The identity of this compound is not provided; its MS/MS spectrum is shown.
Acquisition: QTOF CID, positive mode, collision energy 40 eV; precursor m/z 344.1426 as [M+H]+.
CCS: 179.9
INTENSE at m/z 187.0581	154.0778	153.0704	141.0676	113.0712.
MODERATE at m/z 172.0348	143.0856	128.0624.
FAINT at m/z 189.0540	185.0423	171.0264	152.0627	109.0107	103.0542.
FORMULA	C18H21N3O2S
GROUPS	amide; urea; benzene ring; thiophene
SMILES	O=C(CN1CCCNC1=O)NC(Cc1ccccc1)c1cccs1
